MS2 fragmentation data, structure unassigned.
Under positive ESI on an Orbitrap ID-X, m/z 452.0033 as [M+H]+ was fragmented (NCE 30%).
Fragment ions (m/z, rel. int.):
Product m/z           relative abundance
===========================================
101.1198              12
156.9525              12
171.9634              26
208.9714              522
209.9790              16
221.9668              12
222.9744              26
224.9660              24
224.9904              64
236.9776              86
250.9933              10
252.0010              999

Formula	C16H14BrN5O4S
Name	PIK-75
Smiles	Cc1ccc([N+](=O)[O-])cc1S(=O)(=O)N(C)N=Cc1cnc2ccc(Br)cn12
